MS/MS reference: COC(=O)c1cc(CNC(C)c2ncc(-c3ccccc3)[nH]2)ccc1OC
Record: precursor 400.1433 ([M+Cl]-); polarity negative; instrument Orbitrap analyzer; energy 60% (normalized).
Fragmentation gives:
```
143.0604(23)
169.0757(100)
171.0912(24)
178.0494(43)
```
